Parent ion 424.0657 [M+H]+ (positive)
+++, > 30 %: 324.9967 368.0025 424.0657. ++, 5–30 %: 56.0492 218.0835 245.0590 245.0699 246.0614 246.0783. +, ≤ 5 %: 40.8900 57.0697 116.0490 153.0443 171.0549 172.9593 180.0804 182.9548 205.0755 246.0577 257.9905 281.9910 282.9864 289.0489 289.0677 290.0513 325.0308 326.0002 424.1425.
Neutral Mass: 423.0582
Formula: C21H18BrN3O2
Fragments: 368.0025 C17H11BrN3O2+
Smiles: CCCCn1c(=O)nc2n(-c3cccc(Br)c3)c3ccccc3cc-2c1=O
Instrument: Orbitrap ID-X
Collision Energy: NCE 20/45/60 merged
